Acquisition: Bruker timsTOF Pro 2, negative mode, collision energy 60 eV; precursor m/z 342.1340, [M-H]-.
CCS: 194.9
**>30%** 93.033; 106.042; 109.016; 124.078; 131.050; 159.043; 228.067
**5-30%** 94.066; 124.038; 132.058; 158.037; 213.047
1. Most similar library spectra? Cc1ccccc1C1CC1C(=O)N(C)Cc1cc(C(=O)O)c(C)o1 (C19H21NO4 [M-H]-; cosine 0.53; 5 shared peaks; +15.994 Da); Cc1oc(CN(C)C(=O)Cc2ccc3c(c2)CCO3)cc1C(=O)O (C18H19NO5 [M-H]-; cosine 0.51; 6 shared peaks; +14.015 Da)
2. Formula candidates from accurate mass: C14H21F4NO4 (+1.8 ppm), C19H21NO5 (-2.0 ppm), C15H17F4N5 (-2.1 ppm), C11H21F3N5O2P (+8.1 ppm); 55 CHNOPSFCl formulas within 10 ppm
3. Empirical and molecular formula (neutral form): C19H21NO5
4. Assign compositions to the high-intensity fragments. 131.050 C9H7O-; 124.078 C7H10NO-; 106.042 C7H6O-
5. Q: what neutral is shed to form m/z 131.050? C10H13NO4
6. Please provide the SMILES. COc1cccc(C2CC2C(=O)N(C)Cc2cc(C(=O)O)c(C)o2)c1
